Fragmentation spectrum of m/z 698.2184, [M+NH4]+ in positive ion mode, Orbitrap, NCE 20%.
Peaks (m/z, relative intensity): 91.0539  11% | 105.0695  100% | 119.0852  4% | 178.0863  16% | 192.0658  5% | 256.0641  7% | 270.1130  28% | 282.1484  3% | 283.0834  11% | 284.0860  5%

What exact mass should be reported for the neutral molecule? 680.1862
Looking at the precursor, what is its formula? C34H40N3O9S2+
Assign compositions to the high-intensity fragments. 270.1130 C16H16NO3+, 178.0863 C10H12NO2+, 105.0695 C8H9+
Fragment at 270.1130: C16H16NO3+
Neutral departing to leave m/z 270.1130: C18H24N2O6S2
Informative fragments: 91.0539 = benzyl/tropylium
Which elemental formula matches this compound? C34H36N2O9S2
Double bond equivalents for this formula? 18
Annotated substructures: ester, methoxy, aniline nitrogen, sulfonamide, benzene ring
Elucidated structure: COC(=O)CN(c1ccc(CN(c2ccc(OCc3ccc(C)cc3)c(C(=O)OC)c2)S(=O)(=O)Cc2ccccc2)cc1)S(C)(=O)=O
Can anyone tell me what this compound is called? PTP1B-IN-2
